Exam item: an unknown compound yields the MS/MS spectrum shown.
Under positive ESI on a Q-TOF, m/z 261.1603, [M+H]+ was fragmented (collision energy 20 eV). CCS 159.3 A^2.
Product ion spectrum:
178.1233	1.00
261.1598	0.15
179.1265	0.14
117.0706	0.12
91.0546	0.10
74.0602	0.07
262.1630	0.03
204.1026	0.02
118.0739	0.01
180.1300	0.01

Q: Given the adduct [M+H]+, what is the neutral mass? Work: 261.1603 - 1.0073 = 260.1530 Da.
Got 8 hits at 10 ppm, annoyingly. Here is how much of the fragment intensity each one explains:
C8H20N8S -0.5 ppm, 9%
C15H20N2O2 +2.1 ppm, 88%
C10H21ClN6 +5.4 ppm, 68%
C10H20F4N2O +7.1 ppm, 15%
C8H17FN8O +8.0 ppm, 88%
Coverage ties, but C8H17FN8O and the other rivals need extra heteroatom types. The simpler C15H20N2O2 is right (+2.1 ppm; RDBE 7).
Which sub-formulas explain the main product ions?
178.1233 C11H16NO+, loss of C4H5NO
117.0706 C9H9+, loss of C6H12N2O2
91.0546 C7H7+, loss of C8H14N2O2; benzyl/tropylium
74.0602 C3H8NO+, loss of C12H13NO
Observed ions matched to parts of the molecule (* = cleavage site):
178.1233 *N1CCOC(Cc2ccccc2)C1
117.0706 *CC(*)Cc1ccccc1
91.0546 *Cc1ccccc1
The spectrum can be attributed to 2-benzyl-N-(prop-2-en-1-yl)morpholine-4-carboxamide, C15H20N2O2, C=CCNC(=O)N1CCOC(Cc2ccccc2)C1.
